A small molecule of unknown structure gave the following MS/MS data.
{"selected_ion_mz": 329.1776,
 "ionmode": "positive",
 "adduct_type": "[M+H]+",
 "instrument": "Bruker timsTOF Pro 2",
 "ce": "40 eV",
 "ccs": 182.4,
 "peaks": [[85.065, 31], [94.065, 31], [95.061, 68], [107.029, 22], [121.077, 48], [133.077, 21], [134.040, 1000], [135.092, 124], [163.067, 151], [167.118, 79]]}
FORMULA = C18H21FN4O
RDBE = 10
SMILES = C1C(c2cnn(C)c2)C(COC)CN1Cc1cc(C#N)ccc1F
